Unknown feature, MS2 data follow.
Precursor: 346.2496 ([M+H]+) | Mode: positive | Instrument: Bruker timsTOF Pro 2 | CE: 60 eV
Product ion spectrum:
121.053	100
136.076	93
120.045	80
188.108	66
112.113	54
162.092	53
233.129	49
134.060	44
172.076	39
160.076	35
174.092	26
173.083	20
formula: C20H31N3O2
groups: methoxy; aniline nitrogen; urea; benzene ring; pyrrolidine
smiles: CCC1CC(C)CN1C(=O)NCC1CCN(c2ccccc2OC)C1
